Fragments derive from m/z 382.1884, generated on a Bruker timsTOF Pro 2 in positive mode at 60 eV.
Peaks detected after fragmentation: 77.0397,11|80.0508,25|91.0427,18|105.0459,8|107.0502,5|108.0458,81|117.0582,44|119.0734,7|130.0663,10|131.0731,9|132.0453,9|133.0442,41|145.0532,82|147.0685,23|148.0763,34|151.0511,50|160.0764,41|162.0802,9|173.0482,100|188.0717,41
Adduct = [M+H]+
Neutral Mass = 381.1801
Precursor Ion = C20H24N5O3+
Fragments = 151.0511 C7H7N2O2+; 117.0582 C8H7N+; 108.0458 C6H6NO+
Formula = C20H23N5O3
Groups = amide; methoxy; benzene ring; pyridine
Smiles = COc1ccc(-n2nnc(C(=O)NCc3ccc(OC(C)C)nc3)c2C)cc1
